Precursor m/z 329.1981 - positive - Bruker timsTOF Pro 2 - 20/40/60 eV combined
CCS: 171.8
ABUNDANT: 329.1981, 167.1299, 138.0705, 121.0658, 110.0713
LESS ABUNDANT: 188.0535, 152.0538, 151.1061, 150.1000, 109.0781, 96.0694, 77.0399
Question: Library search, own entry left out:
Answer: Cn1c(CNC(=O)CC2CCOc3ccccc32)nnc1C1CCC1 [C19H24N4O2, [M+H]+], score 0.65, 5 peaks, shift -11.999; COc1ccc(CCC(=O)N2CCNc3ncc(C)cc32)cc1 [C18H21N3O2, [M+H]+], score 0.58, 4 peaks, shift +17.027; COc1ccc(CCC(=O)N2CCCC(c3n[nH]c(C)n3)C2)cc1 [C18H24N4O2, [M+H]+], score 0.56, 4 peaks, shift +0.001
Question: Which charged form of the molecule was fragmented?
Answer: [M+H]+
Question: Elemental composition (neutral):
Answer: C18H24N4O2
Question: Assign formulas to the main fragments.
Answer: 121.0658 C8H9O+, 110.0713 C5H8N3+, 109.0781 C6H9N2+, 96.0694 C5H8N2+, 77.0399 C6H5+
Question: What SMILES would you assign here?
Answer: COc1ccc(CCC(=O)N2CCN(c3cnn(C)c3)CC2)cc1
